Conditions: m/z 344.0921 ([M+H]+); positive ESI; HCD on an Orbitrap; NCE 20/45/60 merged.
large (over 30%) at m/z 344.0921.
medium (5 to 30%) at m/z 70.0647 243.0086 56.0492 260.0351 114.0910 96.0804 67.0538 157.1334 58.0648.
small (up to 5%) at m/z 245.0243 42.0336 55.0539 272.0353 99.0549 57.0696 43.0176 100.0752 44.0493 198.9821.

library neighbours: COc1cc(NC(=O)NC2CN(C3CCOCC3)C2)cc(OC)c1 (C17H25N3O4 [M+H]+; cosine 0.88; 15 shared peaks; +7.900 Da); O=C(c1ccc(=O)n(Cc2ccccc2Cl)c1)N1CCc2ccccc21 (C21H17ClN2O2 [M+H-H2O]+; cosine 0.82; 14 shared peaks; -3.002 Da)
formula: C15H19Cl2N3O2
fragments: 260.0351 C10H12Cl2N3O+; 243.0086 C10H9Cl2N2O+; 157.1334 C8H17N2O+; 114.0910 C6H12NO+; 96.0804 C6H10N+; 70.0647 C4H8N+; 67.0538 C5H7+; 56.0492 C3H6N+
smiles: O=C(Nc1ccc(Cl)c(Cl)c1)NC1CN(C2CCOCC2)C1
name: 1-(3,4-Dichlorophenyl)-3-[1-(oxan-4-yl)azetidin-3-yl]urea
